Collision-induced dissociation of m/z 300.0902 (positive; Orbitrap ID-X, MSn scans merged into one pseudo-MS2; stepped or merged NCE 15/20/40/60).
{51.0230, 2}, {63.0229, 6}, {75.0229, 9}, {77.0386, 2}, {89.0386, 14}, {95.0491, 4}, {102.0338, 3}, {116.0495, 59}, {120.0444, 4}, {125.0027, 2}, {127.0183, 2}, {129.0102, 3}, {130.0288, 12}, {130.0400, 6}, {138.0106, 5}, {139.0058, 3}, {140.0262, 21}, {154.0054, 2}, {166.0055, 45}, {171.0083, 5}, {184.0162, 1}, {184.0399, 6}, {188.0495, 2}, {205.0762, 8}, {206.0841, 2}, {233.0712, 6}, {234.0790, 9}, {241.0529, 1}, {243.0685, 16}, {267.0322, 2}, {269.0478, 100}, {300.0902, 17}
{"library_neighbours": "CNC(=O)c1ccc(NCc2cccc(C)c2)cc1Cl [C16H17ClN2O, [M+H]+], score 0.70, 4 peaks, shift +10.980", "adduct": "[M+H]+", "formula": "C16H14ClN3O", "fragments": "269.0478 C15H10ClN2O+, 243.0685 C14H12ClN2+, 166.0055 C8H5ClNO+, 140.0262 C7H7ClN+, 116.0495 C8H6N+", "smiles": "CNC(=O)c1cc(Cl)ccc1NCc1ccc(C#N)cc1"}
